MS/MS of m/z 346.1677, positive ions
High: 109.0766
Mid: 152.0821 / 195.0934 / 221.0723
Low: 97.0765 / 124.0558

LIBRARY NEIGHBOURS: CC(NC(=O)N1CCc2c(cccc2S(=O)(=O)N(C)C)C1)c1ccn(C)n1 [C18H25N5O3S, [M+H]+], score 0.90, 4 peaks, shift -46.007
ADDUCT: [M+H]+
CANDIDATE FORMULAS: C17H20FN5O2 (+0.9 ppm), C16H27NO5S (-1.7 ppm), C12H27NO10 (-8.9 ppm); 47 CHNOPSFCl formulas within 10 ppm
FORMULA: C17H20FN5O2
PRECURSOR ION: C17H21FN5O2+
FRAGMENTS: 221.0723 C11H10FN2O2+, 195.0934 C10H12FN2O+, 109.0766 C6H9N2+
SMILES: Cc1c(CNC(=O)NC2CCN(c3ccccc3F)C2=O)cnn1C
INSTRUMENT: Bruker timsTOF Pro 2
COLLISION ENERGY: 20 eV
CCS: 179.6
